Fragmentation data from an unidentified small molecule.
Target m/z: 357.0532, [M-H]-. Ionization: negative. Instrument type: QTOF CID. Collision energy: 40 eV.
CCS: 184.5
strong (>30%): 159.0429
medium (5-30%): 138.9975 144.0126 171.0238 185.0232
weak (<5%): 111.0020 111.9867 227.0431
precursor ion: C15H12F3N2O3S-
fragments: 159.0429 C8H6F3-; 144.0126 C5H6NO2S-; 138.9975 C5H3N2OS-
formula: C15H13F3N2O3S
groups: ester; amide; methoxy; benzene ring; thiazole; trifluoromethyl
smiles: COC(=O)Cc1csc(NC(=O)Cc2cccc(C(F)(F)F)c2)n1
